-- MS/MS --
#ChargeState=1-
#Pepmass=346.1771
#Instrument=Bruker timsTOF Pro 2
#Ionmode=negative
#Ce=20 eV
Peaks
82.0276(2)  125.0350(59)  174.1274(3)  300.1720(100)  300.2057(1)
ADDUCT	[M+HCOO]-
FORMULA	C17H23N3O2
FRAGMENTS	300.1720 C17H22N3O2-, 174.1274 C12H16N-, 125.0350 C5H5N2O2-
SMILES	CCC1(CC)CN(C(=O)C2(NC(N)=O)CC2)c2ccccc21
